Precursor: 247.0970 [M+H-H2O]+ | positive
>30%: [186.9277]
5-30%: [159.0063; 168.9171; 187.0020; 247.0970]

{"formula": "C14H16O5", "instrument": "Orbitrap ID-X", "collision_energy": "NCE 30%"}
